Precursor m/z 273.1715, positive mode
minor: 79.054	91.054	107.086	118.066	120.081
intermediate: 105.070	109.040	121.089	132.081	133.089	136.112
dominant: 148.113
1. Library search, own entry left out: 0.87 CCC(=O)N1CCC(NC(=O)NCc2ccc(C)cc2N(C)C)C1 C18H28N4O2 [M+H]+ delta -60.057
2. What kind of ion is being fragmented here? [M+H]+
3. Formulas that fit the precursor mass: C7H22ClFN8 (+0.8 ppm), C15H20N4O (+1.9 ppm), C10H20F4N4 (+6.7 ppm); 10 CHNOPSFCl formulas within 10 ppm
4. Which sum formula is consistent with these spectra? C15H20N4O
5. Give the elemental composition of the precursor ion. C15H21N4O+
6. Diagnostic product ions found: 91.054 = benzyl/tropylium
7. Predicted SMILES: N(C)(C)c1cc(C)ccc1CNC(=O)c1cnn(C)c1
8. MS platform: Bruker timsTOF Pro 2
9. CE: 40 eV
10. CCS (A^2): 166.6
